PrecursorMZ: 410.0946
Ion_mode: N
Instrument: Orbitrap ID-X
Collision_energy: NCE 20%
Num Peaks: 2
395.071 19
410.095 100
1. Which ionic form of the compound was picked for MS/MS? [M-H]-
2. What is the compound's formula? C18H22ClN3O4S
3. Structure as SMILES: COc1ccc(NS(=O)(=O)c2cc3n(c2)CCCN(C(C)C)C3=O)cc1Cl
4. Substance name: N-(3-CHLORO-4-METHOXYPHENYL)-1-OXO-2-(PROPAN-2-YL)-1H,2H,3H,4H,5H-PYRROLO[1,2-A][1,4]DIAZEPINE-8-SULFONAMIDE
